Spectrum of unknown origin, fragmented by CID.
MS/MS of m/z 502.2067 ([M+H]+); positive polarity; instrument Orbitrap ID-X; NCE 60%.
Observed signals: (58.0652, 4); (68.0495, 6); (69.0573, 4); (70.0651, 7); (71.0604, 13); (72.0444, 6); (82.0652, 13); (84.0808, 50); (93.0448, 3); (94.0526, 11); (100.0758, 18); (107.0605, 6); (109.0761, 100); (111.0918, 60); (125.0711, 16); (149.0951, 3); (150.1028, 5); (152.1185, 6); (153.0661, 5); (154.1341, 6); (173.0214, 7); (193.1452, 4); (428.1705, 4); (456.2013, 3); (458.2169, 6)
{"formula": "C25H26F3N5O3", "smiles": "CN(C)c1nc(Cc2ccc(NC(=O)c3ccc(C(F)(F)F)cc3)cc2)nc(N(C)C)c1CC(=O)O"}
